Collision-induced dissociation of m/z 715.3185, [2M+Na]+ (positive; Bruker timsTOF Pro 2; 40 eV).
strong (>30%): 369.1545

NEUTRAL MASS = 346.1641
FORMULA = C17H22N4O4
